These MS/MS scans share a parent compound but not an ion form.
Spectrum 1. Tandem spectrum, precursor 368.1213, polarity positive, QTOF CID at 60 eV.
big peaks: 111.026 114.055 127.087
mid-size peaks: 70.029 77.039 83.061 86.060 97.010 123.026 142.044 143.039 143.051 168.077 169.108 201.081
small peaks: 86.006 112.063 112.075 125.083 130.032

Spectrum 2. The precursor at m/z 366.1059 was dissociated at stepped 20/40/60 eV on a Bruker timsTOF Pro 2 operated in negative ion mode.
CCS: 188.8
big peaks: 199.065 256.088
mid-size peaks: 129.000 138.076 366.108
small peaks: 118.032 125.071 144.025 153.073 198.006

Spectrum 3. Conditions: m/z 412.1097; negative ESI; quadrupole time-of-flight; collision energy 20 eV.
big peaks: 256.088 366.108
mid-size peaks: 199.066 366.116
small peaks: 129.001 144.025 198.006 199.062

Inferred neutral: 367.1140 from 368.1213 as [M+H]+, 367.1132 from 366.1059 as [M-H]-, 367.1115 from 412.1097 as [M+HCOO]-
- Give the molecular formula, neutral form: C15H21N5O2S2
- Annotated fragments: from the [M+H]+ precursor, 169.108 C7H13N4O+, 143.039 C4H7N4S+, 111.026 C6H7S+, 97.010 C5H5S+, 70.029 C3H4NO+
- SMILES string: Cn1c(SCC(=O)NCCc2cccs2)nnc1N1CCOCC1
